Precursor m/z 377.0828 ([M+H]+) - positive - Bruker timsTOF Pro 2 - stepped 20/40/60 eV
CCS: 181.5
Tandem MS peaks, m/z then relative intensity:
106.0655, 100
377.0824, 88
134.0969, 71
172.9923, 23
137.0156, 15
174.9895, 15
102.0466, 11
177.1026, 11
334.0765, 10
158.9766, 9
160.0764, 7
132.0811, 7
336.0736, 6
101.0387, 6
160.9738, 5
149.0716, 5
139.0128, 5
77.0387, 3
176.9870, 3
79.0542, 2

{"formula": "C19H18Cl2N2O2", "smiles": "NC(=O)c1cccc2c1CCCN2C(=O)CCc1cccc(Cl)c1Cl"}
